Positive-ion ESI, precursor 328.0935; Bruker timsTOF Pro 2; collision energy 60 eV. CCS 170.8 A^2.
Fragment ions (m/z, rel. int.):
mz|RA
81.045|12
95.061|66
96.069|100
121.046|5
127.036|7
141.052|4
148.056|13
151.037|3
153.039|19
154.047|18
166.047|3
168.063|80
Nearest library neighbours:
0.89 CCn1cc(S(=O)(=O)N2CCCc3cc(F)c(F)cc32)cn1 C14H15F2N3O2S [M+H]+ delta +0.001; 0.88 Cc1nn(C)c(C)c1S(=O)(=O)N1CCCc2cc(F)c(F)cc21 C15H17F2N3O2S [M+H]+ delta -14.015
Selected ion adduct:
[M+H]+
Possible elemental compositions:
C17H17N3S2 (-0.5 ppm), C14H15F2N3O2S (+2.8 ppm), C8H17F4N3O4S (-4.2 ppm), C16H14ClN5O (-7.5 ppm), C13H23ClFNOS2 (-9.6 ppm); 68 CHNOPSFCl formulas within 10 ppm
What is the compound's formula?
C14H15F2N3O2S
Identify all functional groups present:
aniline nitrogen, sulfonamide, benzene ring, pyrazole, aryl fluoride
Candidate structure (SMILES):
Cc1n[nH]c(C)c1S(=O)(=O)N1CCCc2cc(F)c(F)cc21
